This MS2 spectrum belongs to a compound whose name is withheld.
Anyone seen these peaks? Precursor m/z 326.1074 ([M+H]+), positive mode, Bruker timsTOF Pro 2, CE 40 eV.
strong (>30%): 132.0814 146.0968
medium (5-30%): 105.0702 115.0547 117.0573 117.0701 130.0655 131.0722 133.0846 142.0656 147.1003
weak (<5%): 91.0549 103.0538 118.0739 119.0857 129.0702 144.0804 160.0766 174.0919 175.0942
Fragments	146.0968 C10H12N+; 132.0814 C9H10N+; 130.0655 C9H8N+; 117.0701 C9H9+; 105.0702 C8H9+
Formula	C16H15N5OS
Smiles	O=C(Cn1nnc(-c2cccs2)n1)N1CCc2ccccc2C1
